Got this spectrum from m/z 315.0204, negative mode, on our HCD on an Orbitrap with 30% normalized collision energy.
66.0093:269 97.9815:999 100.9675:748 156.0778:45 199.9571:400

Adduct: [M-H]-
Candidate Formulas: C8H11F3N4O2S2 (+0.4 ppm), C9H13FO9S (+3.9 ppm), C19H9O3P (-4.0 ppm), C11H10F2N4OS2 (+4.0 ppm); 46 CHNOPSFCl formulas within 5 ppm
Formula: C8H11F3N4O2S2
Fragments: 199.9571 C3HF3N3S2-; 100.9675 CF3S-; 97.9815 C2N3S-
Smiles: CC(CO)CNC(=O)Nc1nnc(SC(F)(F)F)s1
